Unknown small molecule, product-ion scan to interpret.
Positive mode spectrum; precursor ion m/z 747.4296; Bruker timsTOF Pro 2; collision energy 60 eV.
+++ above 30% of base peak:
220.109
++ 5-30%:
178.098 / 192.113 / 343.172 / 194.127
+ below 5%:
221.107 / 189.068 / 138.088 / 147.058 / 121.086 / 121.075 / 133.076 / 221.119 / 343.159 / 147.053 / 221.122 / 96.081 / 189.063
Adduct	[2M+H]+
Neutral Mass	373.2114
Precursor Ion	C38H55N10O6+
Fragments	220.109 C11H14N3O2+, 192.113 C10H14N3O+, 178.098 C9H12N3O+
Formula	C19H27N5O3
Rdbe	9
Groups	amide, lactam, pyrazole
Smiles	Cc1noc(C)c1CC(C)NC(=O)C1CCC(=O)N(C)C1c1cnn(C)c1
